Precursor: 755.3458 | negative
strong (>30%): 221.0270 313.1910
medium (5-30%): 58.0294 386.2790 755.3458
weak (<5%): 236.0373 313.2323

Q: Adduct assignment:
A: [M-H]-
Q: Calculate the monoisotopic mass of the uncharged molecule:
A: 756.3557
Q: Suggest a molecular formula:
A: C42H52N4O7S
Q: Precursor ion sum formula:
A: C42H51N4O7S-
Q: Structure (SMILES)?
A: COc1ccc2cc(S(=O)(=O)NC(CC(=O)NC(Cc3ccc(CN4C(C)CCCC4C)cc3)C(=O)N(C)C(C)C)c3ccc4c(c3)OCO4)ccc2c1
Q: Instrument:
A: Orbitrap ID-X
Q: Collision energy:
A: 30% (normalized)
